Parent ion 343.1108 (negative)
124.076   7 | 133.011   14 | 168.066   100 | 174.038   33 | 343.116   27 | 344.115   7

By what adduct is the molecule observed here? [M-H]-
Molecule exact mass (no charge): 344.1195
Provide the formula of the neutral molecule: C18H20N2O3S
Assign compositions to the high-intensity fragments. 174.038 C10H8NS-; 168.066 C8H10NO3-; 124.076 C7H10NO-
Which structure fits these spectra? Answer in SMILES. Cc1nc(-c2ccccc2)c(C(=O)NC2CCC(C(=O)O)CC2)s1
Instrument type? Bruker timsTOF Pro 2
Which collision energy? 20 eV
CCS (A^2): 186.4
